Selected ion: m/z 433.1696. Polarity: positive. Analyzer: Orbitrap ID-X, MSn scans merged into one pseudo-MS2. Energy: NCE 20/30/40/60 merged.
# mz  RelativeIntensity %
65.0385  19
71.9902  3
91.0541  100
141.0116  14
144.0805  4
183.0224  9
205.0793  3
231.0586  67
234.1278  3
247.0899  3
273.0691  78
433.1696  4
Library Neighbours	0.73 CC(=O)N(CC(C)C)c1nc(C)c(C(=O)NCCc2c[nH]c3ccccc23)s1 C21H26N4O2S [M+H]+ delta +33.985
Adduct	[M+H]+
Candidate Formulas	C24H30ClO3P (+0.5 ppm), C24H24N4O2S (+0.8 ppm), C22H29N2O3PS (-3.1 ppm); 99 CHNOPSFCl formulas within 5 ppm
Formula	C24H24N4O2S
Fragments	273.0691 C14H13N2O2S+, 231.0586 C12H11N2OS+, 183.0224 C7H7N2O2S+, 141.0116 C5H5N2OS+, 91.0541 C7H7+
Diagnostic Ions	91.0541 = benzyl/tropylium
Rdbe	15
Class	Indoles
Smiles	c1cccc(CN(C(C)=O)c2nc(C)c(C(=O)NCCc3c[nH]c4ccccc34)s2)c1
